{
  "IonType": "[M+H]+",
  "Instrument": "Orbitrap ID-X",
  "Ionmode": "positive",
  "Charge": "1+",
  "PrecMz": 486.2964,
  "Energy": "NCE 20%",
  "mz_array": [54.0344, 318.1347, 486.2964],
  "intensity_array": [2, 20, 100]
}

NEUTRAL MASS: 485.2903
PRECURSOR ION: C28H36N7O+
FRAGMENTS: 318.1347 C18H16N5O+
FORMULA: C28H35N7O
RDBE: 15
GROUPS: amide, tertiary amine, benzene ring, piperazine, pyrazole
SMILES: Cc1ccc(-c2cc3c4nnc(CCC(=O)N5CCN(C6CCCCC6)CC5)n4ccn3n2)cc1C
